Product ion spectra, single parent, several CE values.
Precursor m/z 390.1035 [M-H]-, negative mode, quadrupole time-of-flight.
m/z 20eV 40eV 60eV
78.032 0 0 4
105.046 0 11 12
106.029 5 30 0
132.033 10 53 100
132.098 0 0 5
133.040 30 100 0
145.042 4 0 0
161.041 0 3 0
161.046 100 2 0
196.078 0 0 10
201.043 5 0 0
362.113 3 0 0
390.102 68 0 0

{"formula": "C20H17N5O2S", "smiles": "O=C(COc1ccc(-n2cnnn2)cc1)NC(c1ccccc1)c1cccs1", "name": "N-[phenyl(thiophen-2-yl)methyl]-2-[4-(1H-1,2,3,4-tetrazol-1-yl)phenoxy]acetamide"}
